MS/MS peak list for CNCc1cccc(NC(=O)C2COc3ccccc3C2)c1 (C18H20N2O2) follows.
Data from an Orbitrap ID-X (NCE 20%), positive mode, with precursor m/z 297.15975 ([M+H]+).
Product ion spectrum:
S >30% | 133.06473 [C9H9O+] 266.11742 [C17H16NO2+]
M 5-30% | 134.05991 [C8H8NO+] 160.07557 [C10H10NO+] 172.07572 [C11H10NO+] 194.09640 [C14H12N+] 297.15981 [C18H21N2O2+]
W <5% | 106.06499 [C7H8N+] 107.04898 [C7H7O+]
